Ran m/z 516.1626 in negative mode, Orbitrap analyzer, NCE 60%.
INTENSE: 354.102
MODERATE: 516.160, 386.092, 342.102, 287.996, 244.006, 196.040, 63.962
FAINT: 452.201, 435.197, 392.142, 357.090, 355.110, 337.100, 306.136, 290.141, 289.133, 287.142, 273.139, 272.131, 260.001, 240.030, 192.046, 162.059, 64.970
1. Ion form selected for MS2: [M-H]-
2. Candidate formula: C25H31N3O5S2
3. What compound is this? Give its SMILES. O=S(=O)(NC1CCCCC1)c1ccc2c(c1)C(=NO)c1cc(S(=O)(=O)NC3CCCCC3)ccc1-2
4. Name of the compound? FIN56
